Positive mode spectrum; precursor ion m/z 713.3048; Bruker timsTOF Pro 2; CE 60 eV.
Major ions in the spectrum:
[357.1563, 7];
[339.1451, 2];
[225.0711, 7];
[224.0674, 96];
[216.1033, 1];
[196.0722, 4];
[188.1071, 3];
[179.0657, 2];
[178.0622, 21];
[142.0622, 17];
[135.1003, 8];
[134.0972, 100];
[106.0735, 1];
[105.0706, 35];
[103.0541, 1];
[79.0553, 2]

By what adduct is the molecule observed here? [2M+H]+
Formula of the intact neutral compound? C18H20N4O4
Which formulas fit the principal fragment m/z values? 357.1563 C18H21N4O4+, 196.0722 C8H10N3O3+, 188.1071 C12H14NO+, 178.0622 C8H8N3O2+, 142.0622 C5H8N3O2+, 134.0972 C9H12N+, 105.0706 C8H9+
List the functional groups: carboxylic acid; amide; lactam; benzene ring; pyrazole
Output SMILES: O=C(O)Cn1ccc(NC(=O)C2CC(=O)N(CCc3ccccc3)C2)n1
